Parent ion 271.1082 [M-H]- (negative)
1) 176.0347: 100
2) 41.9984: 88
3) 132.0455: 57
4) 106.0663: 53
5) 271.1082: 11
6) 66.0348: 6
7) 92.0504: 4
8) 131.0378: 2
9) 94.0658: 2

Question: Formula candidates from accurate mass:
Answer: C11H20F3O2P (+0.6 ppm), C9H17N6O2P (+1.5 ppm), C15H16N2O3 (-2.3 ppm), C8H16N8OS (-4.8 ppm); 12 CHNOPSFCl formulas within 5 ppm
Question: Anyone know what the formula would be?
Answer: C15H16N2O3
Question: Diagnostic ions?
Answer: 41.9984 = cyanate
Question: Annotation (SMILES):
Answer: Cc1ccc(C(=O)O)cc1NC(=O)C1(C#N)CCCC1
Question: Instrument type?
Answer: Orbitrap ID-X, MSn scans merged into one pseudo-MS2
Question: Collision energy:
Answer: merged NCE 20/30/40/60
